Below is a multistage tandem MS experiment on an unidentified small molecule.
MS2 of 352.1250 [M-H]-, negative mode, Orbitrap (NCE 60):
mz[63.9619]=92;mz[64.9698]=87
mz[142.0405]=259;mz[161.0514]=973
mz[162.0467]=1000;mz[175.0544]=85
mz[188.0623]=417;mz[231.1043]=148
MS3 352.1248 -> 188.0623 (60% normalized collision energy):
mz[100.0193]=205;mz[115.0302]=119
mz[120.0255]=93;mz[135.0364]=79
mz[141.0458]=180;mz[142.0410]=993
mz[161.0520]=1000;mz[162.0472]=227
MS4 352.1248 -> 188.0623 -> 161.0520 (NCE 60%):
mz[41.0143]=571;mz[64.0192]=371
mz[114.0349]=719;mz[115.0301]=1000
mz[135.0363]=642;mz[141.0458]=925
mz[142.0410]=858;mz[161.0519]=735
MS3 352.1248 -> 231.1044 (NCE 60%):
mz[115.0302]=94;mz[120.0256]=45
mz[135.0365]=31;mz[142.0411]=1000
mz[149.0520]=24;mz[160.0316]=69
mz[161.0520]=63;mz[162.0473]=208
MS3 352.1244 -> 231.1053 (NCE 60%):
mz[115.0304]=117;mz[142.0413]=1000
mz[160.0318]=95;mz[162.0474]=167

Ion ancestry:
C15H19FN5O2S- -(C3H7NO2S)-> C12H12FN4-
C15H19FN5O2S- -(C3H7NO2S)-> C12H12FN4-
Formula	C15H20FN5O2S
Smiles	N1(S(=O)(=O)NC(C)C)CCN(c2ncnc3c(F)cccc23)CC1
